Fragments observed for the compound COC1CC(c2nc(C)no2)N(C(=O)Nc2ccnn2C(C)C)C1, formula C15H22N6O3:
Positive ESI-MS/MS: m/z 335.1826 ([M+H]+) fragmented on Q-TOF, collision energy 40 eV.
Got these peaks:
68.050, 15% C4H6N+
82.040, 4% C3H4N3+
83.024, 4% C3H3N2O+
100.039, 7% C4H6NO2+
100.076, 33% C5H10NO+
110.035, 100% C4H4N3O+
111.056, 4% C5H7N2O+
152.083, 10% C7H10N3O+
Ion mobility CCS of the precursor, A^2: 178.0
